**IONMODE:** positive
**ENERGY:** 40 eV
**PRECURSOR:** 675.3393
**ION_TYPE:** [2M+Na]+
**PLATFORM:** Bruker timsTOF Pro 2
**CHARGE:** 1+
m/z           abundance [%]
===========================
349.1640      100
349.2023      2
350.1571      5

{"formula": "C18H22N4O2"}
